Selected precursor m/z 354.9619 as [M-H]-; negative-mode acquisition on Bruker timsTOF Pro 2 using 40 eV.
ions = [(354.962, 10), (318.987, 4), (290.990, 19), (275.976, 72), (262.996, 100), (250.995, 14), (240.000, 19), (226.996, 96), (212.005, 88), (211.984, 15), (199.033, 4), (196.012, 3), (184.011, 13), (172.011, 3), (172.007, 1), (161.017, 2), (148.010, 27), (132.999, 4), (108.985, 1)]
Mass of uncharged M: 355.9692. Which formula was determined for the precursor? C13H8ClN2O4S2-. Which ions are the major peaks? 262.996 C11H7N2O2S2-; 226.996 C8H7N2O2S2-; 148.010 C7H4N2S-. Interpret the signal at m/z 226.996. C8H7N2O2S2-. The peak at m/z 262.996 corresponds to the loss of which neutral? C2HClO2. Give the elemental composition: C13H9ClN2O4S2. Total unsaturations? 10. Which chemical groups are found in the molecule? amide; benzene ring; furan; thiazole; aryl chloride. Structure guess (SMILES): CS(=O)(=O)c1ccc2nc(NC(=O)c3ccc(Cl)o3)sc2c1.
